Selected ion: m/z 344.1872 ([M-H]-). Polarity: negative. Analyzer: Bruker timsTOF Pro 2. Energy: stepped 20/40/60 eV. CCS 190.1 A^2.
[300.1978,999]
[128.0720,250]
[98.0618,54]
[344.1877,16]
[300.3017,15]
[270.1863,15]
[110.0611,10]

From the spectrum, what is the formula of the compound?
C20H27NO4
Label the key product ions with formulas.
300.1978 C19H26NO2-; 128.0720 C6H10NO2-; 98.0618 C5H8NO-
Annotation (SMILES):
CC1(C)CCc2ccccc2C(NC(=O)C2(C(=O)O)CCOCC2)C1
Library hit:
4-({7,7-dimethyl-6,7,8,9-tetrahydro-5H-benzo[7]annulen-5-yl}carbamoyl)oxane-4-carboxylic acid
